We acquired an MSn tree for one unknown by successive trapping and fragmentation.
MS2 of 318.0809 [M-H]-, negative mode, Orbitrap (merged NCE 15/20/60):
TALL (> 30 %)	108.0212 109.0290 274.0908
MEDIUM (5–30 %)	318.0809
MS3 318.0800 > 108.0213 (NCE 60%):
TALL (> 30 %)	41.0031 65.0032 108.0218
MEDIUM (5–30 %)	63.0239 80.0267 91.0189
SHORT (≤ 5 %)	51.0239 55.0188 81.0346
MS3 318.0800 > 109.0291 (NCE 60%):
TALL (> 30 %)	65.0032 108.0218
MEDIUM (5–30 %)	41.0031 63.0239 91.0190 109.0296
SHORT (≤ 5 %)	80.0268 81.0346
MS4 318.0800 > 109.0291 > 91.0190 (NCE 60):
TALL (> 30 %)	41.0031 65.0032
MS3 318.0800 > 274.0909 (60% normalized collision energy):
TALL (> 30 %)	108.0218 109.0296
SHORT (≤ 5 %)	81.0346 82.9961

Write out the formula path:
C16H16NO4S- -(C10H12NO2S)-> C6H4O2-
C16H16NO4S- -(C10H11NO2S)-> C6H5O2- -(H2O)-> C6H3O-
C16H16NO4S- -(CO2)-> C15H16NO2S-
Question: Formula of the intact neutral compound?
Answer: C16H17NO4S
Question: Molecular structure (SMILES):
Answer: CN(CC1COc2ccccc2O1)C(C(=O)O)c1ccsc1
